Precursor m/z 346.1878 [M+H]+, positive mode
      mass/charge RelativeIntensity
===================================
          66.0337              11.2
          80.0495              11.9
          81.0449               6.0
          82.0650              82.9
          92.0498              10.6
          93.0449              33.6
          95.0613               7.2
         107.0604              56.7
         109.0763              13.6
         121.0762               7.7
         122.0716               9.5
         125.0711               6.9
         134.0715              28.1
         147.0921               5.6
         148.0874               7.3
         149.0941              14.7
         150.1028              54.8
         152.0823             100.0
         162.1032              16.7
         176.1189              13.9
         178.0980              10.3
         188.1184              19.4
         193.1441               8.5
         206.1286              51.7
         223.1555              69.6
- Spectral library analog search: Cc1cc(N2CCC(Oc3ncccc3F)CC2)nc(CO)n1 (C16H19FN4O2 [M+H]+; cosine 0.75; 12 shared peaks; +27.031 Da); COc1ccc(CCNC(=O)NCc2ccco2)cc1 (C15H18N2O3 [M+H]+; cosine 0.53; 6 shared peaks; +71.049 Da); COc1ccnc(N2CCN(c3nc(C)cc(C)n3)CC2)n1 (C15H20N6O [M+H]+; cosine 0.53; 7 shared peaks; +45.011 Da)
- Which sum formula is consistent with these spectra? C17H23N5O3
- Loss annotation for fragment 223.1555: C6H5NO2
- Canonical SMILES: CCc1oncc1C(=O)NC1CCN(c2cc(C)nc(CO)n2)CC1
- Instrument: Bruker timsTOF Pro 2
- Which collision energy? 60 eV
- Collision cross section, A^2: 183.5
